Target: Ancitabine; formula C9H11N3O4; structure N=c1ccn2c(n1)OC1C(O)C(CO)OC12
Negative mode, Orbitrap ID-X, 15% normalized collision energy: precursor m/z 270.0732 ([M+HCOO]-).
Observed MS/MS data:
strong (>30%): 44.9978
medium (5-30%): 224.0673 [C9H10N3O4-] 270.0719
weak (<5%): 110.0357 [C4H4N3O-]
